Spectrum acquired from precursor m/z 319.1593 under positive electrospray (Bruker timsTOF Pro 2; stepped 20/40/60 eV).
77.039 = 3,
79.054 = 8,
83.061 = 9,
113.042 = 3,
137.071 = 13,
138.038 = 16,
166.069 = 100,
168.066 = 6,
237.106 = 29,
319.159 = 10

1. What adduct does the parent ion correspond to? [M+H]+
2. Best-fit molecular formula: C16H22N4OS
3. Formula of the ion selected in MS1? C16H23N4OS+
4. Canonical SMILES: Cc1cnn(CCC(=O)NC(C)c2nc3c(s2)CCCC3)c1
